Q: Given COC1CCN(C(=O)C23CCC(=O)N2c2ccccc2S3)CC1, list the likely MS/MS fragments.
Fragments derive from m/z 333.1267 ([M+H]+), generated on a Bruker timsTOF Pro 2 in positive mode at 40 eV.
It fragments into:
84.080/3; 112.076/3; 138.067/4; 148.022/23; 162.037/31; 190.032/100; 192.029/6
